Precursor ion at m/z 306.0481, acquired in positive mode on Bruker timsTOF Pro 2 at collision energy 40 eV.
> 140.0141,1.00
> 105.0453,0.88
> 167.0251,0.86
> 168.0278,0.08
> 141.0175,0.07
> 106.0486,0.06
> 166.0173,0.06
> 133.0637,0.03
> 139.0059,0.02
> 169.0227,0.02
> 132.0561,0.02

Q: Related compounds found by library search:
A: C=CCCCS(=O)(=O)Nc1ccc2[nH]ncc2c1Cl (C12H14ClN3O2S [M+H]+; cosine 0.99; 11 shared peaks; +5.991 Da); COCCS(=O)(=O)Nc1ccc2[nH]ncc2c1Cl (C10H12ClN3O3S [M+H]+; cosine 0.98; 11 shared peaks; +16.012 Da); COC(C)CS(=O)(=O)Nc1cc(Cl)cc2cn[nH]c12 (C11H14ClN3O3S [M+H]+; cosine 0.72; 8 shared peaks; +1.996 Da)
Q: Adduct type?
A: [M+H]+
Q: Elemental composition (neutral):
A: C11H13ClFN3O2S
Q: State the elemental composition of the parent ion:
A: C11H14ClFN3O2S+
Q: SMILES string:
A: O=S(=O)(CCCCF)Nc1ccc2[nH]ncc2c1Cl
